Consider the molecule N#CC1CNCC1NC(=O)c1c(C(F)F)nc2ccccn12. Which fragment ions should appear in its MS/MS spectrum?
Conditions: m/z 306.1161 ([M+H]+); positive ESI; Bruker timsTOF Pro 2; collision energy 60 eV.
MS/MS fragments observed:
peak_mz = [149.052,195.038,78.034,168.052,169.059,167.043,129.045,144.056,172.052,162.060,156.057,188.063];
relInt = [100,19,14,13,10,9,7,7,6,6,5,5];
assignment = ["","C9H5F2N2O+","","C8H6F2N2+","C8H7F2N2+","C8H5F2N2+","","","C9H6N3O+","","",""]
